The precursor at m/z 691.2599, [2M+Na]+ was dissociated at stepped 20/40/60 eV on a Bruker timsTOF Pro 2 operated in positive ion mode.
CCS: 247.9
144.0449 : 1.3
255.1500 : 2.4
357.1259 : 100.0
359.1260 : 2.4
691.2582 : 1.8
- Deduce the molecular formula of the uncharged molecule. C17H22N2O3S
- Precursor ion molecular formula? C34H44N4NaO6S2+
- Any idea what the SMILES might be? CN(C(=O)c1cccc2cc[nH]c12)C1CCCCC1S(C)(=O)=O
- What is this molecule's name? N-(2-methanesulfonylcyclohexyl)-N-methyl-1H-indole-7-carboxamide
